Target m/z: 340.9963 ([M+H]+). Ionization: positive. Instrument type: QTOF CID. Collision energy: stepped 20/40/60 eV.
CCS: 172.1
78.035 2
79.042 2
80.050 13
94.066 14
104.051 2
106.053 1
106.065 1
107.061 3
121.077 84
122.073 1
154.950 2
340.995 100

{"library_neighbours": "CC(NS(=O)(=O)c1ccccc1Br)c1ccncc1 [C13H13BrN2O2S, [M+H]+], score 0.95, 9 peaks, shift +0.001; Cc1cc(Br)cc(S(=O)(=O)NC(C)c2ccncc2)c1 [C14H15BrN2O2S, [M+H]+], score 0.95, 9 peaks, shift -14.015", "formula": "C13H13BrN2O2S", "groups": "sulfonamide; benzene ring; pyridine; aryl bromide", "smiles": "CC(NS(=O)(=O)c1cccc(Br)c1)c1ccncc1"}
